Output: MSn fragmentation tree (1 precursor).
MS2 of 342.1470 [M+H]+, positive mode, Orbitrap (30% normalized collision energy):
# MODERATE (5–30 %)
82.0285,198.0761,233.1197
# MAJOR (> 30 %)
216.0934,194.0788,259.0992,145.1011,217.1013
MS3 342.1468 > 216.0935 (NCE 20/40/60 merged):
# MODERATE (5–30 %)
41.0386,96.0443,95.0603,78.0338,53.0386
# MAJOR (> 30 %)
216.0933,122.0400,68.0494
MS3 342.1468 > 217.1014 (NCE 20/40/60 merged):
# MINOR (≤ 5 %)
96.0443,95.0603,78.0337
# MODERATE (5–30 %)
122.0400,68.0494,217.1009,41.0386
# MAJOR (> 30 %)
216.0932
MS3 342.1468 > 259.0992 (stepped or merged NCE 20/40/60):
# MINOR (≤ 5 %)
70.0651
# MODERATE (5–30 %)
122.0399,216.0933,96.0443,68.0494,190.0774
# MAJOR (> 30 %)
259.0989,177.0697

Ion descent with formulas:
C16H17FN7O+ -(C4H6N4O)-> C12H11FN3+
C16H17FN7O+ -(C3H5N3)-> C13H12FN4O+
1. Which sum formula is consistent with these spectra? C16H16FN7O
2. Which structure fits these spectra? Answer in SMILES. Cn1nncc1C(=O)NC1CCc2nnc(-c3ccc(F)cc3)n2C1
